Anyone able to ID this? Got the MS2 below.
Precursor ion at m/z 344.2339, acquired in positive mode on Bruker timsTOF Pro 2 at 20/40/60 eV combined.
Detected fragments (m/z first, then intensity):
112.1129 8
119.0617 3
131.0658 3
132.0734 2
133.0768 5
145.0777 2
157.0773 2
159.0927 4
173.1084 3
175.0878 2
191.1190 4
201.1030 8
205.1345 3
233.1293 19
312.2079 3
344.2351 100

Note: [M+H]+ assumed; M = 344.2339 - 1.0073 = 343.2266 Da.
Of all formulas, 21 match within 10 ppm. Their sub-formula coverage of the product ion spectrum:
C20H29N3O2 +1.9 ppm, 87%
C10H27F2N9O2 +3.0 ppm, 69%
C13H26FN9O +6.4 ppm, 62%
Formula C20H29N3O2 matches the most product ion signal (+1.9 ppm, 8 rings plus double bonds).
Which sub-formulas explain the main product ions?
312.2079 C19H26N3O+, loss of methanol (CH4O)
233.1293 C13H17N2O2+, loss of C7H13N
205.1345 C12H17N2O+, loss of C8H13NO
201.1030 C12H13N2O+, loss of C8H17NO
191.1190 C11H15N2O+, loss of C9H15NO
173.1084 C11H13N2+, loss of C9H17NO2
159.0927 C10H11N2+, loss of C10H19NO2
133.0768 C8H9N2+, loss of C12H21NO2
112.1129 C7H14N+, loss of C13H16N2O2
Putative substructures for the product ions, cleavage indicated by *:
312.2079 *CCn1nccc1C12CCC(C1)C2C(=O)N1CCC2(CC1)CC2
233.1293 *C(=O)C1C2CCC1(c1ccnn1CCOC)C2
205.1345 *C1C2CCC1(c1ccnn1CCOC)C2
201.1030 *CCn1nccc1C12CCC(C1)C2C(*)=O
Identified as COCCn1nccc1C12CCC(C1)C2C(=O)N1CCC2(CC1)CC2 (molecular formula C20H29N3O2).
